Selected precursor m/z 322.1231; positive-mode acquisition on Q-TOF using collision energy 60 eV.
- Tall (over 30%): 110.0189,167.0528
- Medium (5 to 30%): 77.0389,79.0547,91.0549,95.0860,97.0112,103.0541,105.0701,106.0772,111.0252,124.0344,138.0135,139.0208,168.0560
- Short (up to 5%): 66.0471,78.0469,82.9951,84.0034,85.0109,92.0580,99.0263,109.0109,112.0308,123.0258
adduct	[M+H]+
neutral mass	321.1147
precursor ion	C15H20N3O3S+
fragments	167.0528 C9H11OS+, 139.0208 C7H7OS+, 124.0344 C7H8S+, 123.0258 C7H7S+, 110.0189 C6H6S+, 109.0109 C6H5S+, 99.0263 C5H7S+, 97.0112 C5H5S+
formula	C15H19N3O3S
rdbe	8
groups	amide, morpholine, thiophene
smiles	CCCc1cc(C(=O)N2CCOCC2c2ncon2)sc1C
